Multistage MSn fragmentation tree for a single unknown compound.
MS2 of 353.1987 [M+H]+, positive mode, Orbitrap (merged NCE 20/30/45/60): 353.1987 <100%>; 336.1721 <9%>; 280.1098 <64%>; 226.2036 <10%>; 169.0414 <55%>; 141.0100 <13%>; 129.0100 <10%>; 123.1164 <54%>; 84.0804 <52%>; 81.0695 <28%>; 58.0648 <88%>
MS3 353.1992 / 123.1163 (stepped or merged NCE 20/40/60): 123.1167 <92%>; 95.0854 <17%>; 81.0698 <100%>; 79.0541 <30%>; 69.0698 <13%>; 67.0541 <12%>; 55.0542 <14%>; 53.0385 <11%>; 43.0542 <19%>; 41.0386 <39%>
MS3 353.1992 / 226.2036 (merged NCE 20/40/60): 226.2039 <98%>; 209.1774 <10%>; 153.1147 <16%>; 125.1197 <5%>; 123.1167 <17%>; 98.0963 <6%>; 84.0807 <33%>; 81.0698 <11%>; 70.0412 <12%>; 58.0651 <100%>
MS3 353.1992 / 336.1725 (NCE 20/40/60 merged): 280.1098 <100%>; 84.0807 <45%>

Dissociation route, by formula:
C19H30ClN2O2+, minus C10H15ClN2O2 gives C9H15+
C19H30ClN2O2+, minus C6H4ClO gives C13H26N2O+
C19H30ClN2O2+, minus H3N gives C19H27ClNO2+
FORMULA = C19H29ClN2O2
SMILES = CC1(C)CC(NC(=O)C(C)(C)Oc2ccc(Cl)cc2)CC(C)(C)N1
